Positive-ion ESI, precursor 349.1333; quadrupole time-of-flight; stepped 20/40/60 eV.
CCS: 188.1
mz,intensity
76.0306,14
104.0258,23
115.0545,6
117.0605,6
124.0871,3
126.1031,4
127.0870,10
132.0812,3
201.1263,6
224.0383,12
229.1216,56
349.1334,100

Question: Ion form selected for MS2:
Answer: [M+H]+
Question: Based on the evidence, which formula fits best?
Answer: C16H20N4O3S
Question: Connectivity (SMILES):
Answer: Cc1nn(C)c(NC(=O)c2cccc(S(=O)(=O)NC3CC3)c2)c1C
